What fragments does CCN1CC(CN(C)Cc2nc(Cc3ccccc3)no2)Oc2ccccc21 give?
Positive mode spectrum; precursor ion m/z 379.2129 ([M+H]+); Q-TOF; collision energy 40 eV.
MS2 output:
84.081=100 [C5H10N+];91.054=2 [C7H7+];148.076=17 [C9H10NO+];174.092=6 [C11H12NO+];176.108=4 [C11H14NO+]
Ion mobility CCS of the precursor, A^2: 181.4
